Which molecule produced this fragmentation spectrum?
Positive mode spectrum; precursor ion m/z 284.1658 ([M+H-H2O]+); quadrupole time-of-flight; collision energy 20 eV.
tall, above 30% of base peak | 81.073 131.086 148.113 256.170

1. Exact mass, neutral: 301.1678
2. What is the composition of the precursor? C18H22NO2+
3. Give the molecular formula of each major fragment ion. 256.170 C17H22NO+, 148.113 C10H14N+, 131.086 C10H11+
4. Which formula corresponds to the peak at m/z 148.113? C10H14N+
5. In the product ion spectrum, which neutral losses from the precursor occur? CO (carbon monoxide) to 256.170
6. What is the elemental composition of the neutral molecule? C18H23NO3
7. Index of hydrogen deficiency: 8
8. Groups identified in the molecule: carboxylic acid, amide, benzene ring
9. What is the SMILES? CCC(CNC(=O)C1CC=CCC1)(C(=O)O)c1ccccc1
